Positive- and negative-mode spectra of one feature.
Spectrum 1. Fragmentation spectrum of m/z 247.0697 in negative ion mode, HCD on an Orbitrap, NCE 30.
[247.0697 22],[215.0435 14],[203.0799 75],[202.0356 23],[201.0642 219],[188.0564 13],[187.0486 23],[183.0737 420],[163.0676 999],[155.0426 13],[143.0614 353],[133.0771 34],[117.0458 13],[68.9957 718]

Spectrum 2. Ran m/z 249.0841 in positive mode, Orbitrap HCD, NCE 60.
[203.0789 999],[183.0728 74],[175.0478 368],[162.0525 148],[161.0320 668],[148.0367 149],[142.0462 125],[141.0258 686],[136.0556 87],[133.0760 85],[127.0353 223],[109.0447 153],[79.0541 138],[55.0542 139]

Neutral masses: 248.0770 from 247.0697 as [M-H]-, 248.0768 from 249.0841 as [M+H]+.
1. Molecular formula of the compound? C10H11F3N2O2
2. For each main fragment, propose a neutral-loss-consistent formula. from the [M+H]+ precursor, 203.0789 C9H10F3N2+; 175.0478 C7H6F3N2+; 161.0320 C6H4F3N2+; 141.0258 C6H3F2N2+; 55.0542 C4H7+
3. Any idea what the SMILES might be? O=C(O)Cn1nc(C(F)(F)F)c2c1CCCC2
